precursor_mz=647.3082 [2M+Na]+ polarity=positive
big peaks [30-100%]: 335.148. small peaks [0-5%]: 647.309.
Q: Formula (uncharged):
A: C17H20N4O2
Q: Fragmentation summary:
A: 335.148 C17H20N4NaO2+
Q: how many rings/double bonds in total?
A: 10
Q: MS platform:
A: Bruker timsTOF Pro 2
Q: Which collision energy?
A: 20/40/60 eV combined
Q: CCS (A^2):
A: 257.8
